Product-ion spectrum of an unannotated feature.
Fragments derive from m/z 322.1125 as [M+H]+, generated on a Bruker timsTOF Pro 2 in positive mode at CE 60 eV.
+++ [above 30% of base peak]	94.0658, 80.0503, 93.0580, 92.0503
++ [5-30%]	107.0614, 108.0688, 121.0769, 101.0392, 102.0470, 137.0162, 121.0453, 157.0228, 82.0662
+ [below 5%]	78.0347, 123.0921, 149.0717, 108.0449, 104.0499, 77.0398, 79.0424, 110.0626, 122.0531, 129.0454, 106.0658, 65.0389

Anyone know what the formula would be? C16H17ClFN3O
In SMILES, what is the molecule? CN(Cc1cccnc1)C(=O)NCCc1c(F)cccc1Cl
Can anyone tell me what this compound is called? 1-[2-(2-chloro-6-fluorophenyl)ethyl]-3-methyl-3-[(pyridin-3-yl)methyl]urea
